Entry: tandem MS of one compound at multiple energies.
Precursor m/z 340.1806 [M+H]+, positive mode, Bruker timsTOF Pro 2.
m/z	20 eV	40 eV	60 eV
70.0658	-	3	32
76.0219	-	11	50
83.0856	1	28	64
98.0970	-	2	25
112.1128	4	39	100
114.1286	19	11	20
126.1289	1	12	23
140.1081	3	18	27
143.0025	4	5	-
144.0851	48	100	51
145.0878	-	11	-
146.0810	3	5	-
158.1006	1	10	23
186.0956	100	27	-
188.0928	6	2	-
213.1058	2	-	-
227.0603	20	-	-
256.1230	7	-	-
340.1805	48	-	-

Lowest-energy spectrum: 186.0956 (C9H16NOS+) on top. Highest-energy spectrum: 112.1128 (C7H14N+) on top.
1. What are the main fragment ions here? 227.0603 C8H11N4O2S+; 186.0956 C9H16NOS+; 158.1006 C8H16NS+; 144.0851 C7H14NS+; 140.1081 C8H14NO+; 126.1289 C8H16N+; 114.1286 C7H16N+; 112.1128 C7H14N+
2. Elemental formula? C15H25N5O2S
3. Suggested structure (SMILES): C1(C)CC(C)CN(C(=O)CSc2nnnn2C2CCOCC2)C1
4. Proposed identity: 1-(3,5-dimethylpiperidin-1-yl)-2-{[1-(oxan-4-yl)-1H-1,2,3,4-tetrazol-5-yl]sulfanyl}ethan-1-one
